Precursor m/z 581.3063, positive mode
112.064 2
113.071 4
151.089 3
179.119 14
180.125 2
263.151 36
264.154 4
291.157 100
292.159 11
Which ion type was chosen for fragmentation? [2M+H]+
Suggest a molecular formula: C13H18N6O2
Calc. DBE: 8
Give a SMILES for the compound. [nH]1cc(OC2CCCC2NC(=O)Cc2cnnn2C)cn1
Title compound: 2-(1-methyl-1H-1,2,3-triazol-5-yl)-N-[(1S,2R)-2-(1H-pyrazol-4-yloxy)cyclopentyl]acetamide
Which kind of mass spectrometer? Bruker timsTOF Pro 2
Which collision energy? 40 eV
CCS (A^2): 234.2
